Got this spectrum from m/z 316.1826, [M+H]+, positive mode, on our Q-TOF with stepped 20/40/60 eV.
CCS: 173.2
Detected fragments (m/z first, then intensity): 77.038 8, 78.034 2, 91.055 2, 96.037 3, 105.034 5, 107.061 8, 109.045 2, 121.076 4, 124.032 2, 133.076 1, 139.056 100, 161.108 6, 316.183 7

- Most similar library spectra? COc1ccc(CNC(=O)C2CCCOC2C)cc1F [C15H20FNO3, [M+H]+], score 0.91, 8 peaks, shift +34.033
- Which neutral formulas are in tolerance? C9H25N5O7 (-0.2 ppm), C10H24ClF2N7 (+1.1 ppm), C18H22FN3O (+2.0 ppm), C13H28F2NO3P (-6.9 ppm); 22 CHNOPSFCl formulas within 10 ppm
- What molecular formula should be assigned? C18H22FN3O
- The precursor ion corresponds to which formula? C18H23FN3O+
- Determine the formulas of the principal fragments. 139.056 C8H8FO+; 121.076 C7H9N2+; 107.061 C6H7N2+; 105.034 C7H5O+; 77.038 C6H5+
- Seeing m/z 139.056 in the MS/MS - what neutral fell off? C10H15N3
- Any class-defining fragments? 109.045 = fluorobenzyl, 77.038 = phenyl
- List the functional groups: methoxy; secondary amine; benzene ring; pyridine; piperidine; aryl fluoride
- Structure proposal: C1(NCc2ccc(OC)c(F)c2)CCN(c2ccccn2)CC1
- What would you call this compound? N-[(3-fluoro-4-methoxyphenyl)methyl]-1-(pyridin-2-yl)piperidin-4-amine
